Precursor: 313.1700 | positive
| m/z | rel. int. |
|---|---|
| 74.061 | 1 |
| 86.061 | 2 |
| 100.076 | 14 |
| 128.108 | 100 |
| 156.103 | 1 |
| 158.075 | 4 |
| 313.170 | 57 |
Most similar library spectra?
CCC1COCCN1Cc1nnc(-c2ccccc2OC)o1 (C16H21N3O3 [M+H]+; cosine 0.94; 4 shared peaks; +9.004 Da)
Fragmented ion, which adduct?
[M+H]+
What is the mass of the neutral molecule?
312.1620
Which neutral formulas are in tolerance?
C14H21F5N2 (+0.7 ppm), C14H24N4O2S (+2.3 ppm), C12H26FN2O4P (+4.2 ppm), C14H21FN4O3 (+9.5 ppm), C11H20N8O3 (-10.0 ppm); 28 CHNOPSFCl formulas within 10 ppm
Determine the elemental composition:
C14H24N4O2S
Which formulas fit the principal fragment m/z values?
158.075 C6H12N3S+; 128.108 C7H14NO+; 100.076 C5H10NO+
Connectivity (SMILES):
CCCCc1nnc(NC(=O)CN2CCOCC2CC)s1
Instrument:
Bruker timsTOF Pro 2
CE:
20/40/60 eV combined
Collision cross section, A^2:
179.5
